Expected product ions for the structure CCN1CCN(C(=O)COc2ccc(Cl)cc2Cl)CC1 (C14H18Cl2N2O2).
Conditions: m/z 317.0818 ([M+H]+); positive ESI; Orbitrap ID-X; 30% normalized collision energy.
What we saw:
56.0491 (14, C3H6N+), 58.0648 (20, C3H8N+), 71.0725 (100, C4H9N+), 72.0803 (17, C4H10N+), 84.0804 (13, C5H10N+), 113.0830 (40, C6H11NO+), 113.1068 (12, C6H13N2+), 115.1226 (35, C6H15N2+), 239.0715 (6), 274.0397 (24, C12H14Cl2NO2+), 299.0714 (7, C14H17Cl2N2O+), 317.0819 (91, C14H19Cl2N2O2+)
